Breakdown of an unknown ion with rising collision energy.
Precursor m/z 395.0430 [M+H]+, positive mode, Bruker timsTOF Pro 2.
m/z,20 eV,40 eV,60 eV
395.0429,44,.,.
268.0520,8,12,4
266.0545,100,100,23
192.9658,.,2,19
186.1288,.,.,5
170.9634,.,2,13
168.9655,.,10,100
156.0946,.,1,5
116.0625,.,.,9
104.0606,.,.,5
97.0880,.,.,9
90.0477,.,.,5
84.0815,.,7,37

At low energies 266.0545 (C13H17BrN+) dominates the spectrum; 168.9655 (C7H6Br+) does so at high energies.
{"fragments": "266.0545 C13H17BrN+, 192.9658 C9H6Br+, 168.9655 C7H6Br+, 84.0815 C5H10N+", "formula": "C17H19BrN2O2S", "smiles": "O=C(O)c1csc(CN2CCCCC2Cc2cccc(Br)c2)n1", "name": "2-({2-[(3-bromophenyl)methyl]piperidin-1-yl}methyl)-1,3-thiazole-4-carboxylic acid"}
